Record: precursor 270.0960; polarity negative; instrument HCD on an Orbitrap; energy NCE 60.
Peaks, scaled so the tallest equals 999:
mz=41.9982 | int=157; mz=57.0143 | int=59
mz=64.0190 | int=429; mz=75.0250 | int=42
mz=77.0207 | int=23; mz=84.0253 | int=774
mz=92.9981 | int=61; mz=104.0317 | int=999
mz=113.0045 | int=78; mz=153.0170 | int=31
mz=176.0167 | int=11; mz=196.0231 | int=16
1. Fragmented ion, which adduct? [M-H]-
2. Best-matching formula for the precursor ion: C10H15F3NO4-
3. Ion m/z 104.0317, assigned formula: C4H4F2N-
4. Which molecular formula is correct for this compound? C10H16F3NO4
5. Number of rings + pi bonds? 2
6. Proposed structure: CC(C)(C)OC(=O)NC(CCC(F)(F)F)C(=O)O
